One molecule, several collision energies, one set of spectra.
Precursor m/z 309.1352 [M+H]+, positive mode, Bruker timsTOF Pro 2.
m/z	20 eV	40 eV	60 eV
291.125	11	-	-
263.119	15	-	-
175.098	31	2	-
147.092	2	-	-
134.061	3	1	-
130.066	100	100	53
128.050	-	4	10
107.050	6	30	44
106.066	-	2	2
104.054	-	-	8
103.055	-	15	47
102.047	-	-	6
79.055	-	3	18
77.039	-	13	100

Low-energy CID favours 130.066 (C9H8N+), whereas high-energy CID favours 77.039 (C6H5+).
FRAGMENTS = 291.125 C17H15N4O+; 175.098 C9H11N4+; 130.066 C9H8N+; 107.050 C7H7O+; 103.055 C8H7+; 79.055 C6H7+; 77.039 C6H5+
FORMULA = C17H16N4O2
SMILES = O=C(Cc1ccccc1O)NCc1cn(-c2ccccc2)nn1
NAME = 2-(2-hydroxyphenyl)-N-[(1-phenyl-1H-1,2,3-triazol-4-yl)methyl]acetamide
